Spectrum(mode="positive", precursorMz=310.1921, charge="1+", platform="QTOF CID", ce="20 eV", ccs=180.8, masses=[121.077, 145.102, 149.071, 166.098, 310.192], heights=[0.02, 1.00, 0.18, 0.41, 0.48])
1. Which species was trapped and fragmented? [M+H]+
2. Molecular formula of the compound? C19H23N3O
3. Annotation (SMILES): Cc1ccc2c(c1)C(NC(=O)C1CC1c1cnn(C)c1)CCC2
